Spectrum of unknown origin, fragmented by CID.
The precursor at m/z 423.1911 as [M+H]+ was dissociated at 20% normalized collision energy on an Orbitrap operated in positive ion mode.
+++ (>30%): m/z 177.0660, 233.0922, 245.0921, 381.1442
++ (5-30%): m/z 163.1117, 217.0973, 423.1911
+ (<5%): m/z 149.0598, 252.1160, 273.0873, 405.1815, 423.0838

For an [M+H]+ ion, the uncharged species has mass 423.1911 - 1.0073 = 422.1838 Da.
At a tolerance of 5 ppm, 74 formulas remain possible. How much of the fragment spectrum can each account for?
C22H28F2N2O2S -0.3 ppm, 99%
C24H26N2O5 -0.8 ppm, 99%
C19H27ClN6O3 +1.2 ppm, 99%
C18H27N6O4P +1.6 ppm, 99%
C17H26N8O3S -2.4 ppm, 87%
Equal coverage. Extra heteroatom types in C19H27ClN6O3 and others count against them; C24H26N2O5 stands (-0.8 ppm, RDBE 13).
Formulas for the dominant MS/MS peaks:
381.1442 C21H21N2O5+, loss of propene (C3H6)
245.0921 C13H13N2O3+, loss of C11H14O2
233.0922 C12H13N2O3+, loss of C12H14O2
217.0973 C12H13N2O2+, loss of C12H14O3
177.0660 C9H9N2O2+, loss of C15H18O3
ID: COc1ccc(NC(=O)c2ccco2)cc1NC(=O)COc1cc(C)ccc1C(C)C  FORMULA: C24H26N2O5
